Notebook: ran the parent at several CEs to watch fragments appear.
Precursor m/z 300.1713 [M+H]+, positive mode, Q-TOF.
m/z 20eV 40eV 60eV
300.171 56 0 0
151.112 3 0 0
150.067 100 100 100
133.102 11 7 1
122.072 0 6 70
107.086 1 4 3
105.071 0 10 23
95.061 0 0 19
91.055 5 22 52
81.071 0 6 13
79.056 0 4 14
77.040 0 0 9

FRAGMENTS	150.067 C7H8N3O+; 133.102 C10H13+; 122.072 C6H8N3+; 105.071 C8H9+; 95.061 C5H7N2+; 91.055 C7H7+; 81.071 C6H9+; 79.056 C6H7+
FORMULA	C17H21N3O2
SMILES	N1(C(=O)C2CC2C2CCCCC2)CC(=O)Nc2cnccc21
NAME	1-(2-cyclohexylcyclopropanecarbonyl)-1H,2H,3H,4H-pyrido[3,4-b]pyrazin-3-one
